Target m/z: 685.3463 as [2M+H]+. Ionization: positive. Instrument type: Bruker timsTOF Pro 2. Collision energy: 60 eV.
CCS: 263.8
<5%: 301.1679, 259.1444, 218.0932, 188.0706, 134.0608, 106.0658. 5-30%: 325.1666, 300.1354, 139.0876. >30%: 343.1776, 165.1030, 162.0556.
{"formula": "C18H22N4O3", "rdbe": "10", "groups": "amide; pyridine; piperidine", "smiles": "c1(C2CCCN(C(=O)c3cc(C4CC4)[nH]c(=O)c3)C2C)nnc(C)o1"}
